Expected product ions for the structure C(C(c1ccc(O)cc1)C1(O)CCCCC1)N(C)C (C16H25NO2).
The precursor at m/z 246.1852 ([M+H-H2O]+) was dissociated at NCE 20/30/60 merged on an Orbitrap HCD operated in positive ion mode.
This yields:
46.065;2.2 C2H8N+
58.065;100.0 C3H8N+
79.054;4.6 C6H7+
81.070;3.4 C6H9+
105.070;6.1 C8H9+
107.049;26.6 C7H7O+
133.065;10.3 C9H9O+
145.065;2.4 C10H9O+
159.080;3.2 C11H11O+
201.128;6.7 C14H17O+
246.186;12.9 C16H24NO+
